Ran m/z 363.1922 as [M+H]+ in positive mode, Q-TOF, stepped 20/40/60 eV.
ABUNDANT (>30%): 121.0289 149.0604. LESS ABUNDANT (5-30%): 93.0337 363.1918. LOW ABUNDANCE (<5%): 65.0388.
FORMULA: C19H26N2O5
SMILES: CCOc1ccc(C(=O)N2CCC(NC(=O)C3COCCO3)CC2)cc1
